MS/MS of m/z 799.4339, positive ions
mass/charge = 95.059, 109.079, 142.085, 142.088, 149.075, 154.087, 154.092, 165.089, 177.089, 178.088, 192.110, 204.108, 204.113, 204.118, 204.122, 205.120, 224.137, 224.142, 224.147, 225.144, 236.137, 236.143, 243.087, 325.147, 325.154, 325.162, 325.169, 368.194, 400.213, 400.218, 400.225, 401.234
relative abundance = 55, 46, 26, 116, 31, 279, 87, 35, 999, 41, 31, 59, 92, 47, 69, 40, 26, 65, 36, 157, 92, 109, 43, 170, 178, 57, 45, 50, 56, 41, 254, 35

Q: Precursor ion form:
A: [2M+H]+
Q: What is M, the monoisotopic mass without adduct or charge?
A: 399.2131
Q: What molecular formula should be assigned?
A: C18H25N9O2
Q: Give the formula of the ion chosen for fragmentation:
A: C36H51N18O4+
Q: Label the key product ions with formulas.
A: 177.089 C7H9N6+; 165.089 C6H9N6+; 154.087 C8H12NO2+; 142.088 C7H12NO2+; 109.079 C6H9N2+
Q: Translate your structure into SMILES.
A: COCCN1C(=O)CC(CNc2nc(N)nc3c2cnn3C)C1c1cnn(C)c1
Q: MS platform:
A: Bruker timsTOF Pro 2
Q: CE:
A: 60 eV
